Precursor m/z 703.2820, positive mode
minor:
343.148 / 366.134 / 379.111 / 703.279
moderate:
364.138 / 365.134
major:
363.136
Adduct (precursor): [2M+Na]+. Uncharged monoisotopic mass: 340.1457. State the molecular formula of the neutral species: C16H24N2O4S. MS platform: Bruker timsTOF Pro 2. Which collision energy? 20 eV. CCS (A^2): 258.9.
